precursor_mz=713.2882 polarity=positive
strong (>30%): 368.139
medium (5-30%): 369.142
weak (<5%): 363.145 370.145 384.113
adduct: [2M+Na]+
formula: C18H20FN3O3
rdbe: 10
instrument: Bruker timsTOF Pro 2
collision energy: stepped 20/40/60 eV
ccs: 257.4
